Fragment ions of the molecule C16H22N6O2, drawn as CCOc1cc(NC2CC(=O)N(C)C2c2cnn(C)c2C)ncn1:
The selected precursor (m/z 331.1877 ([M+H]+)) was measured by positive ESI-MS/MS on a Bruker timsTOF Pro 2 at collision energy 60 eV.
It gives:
strong: 96.0445 [C5H6NO+] 109.0765 [C6H9N2+] 121.0403 [C6H5N2O+] 133.0763 [C8H9N2+] 148.0512 [C7H6N3O+] 172.0875 [C10H10N3+] 174.1029 [C10H12N3+] 200.0827
CCS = 178.3
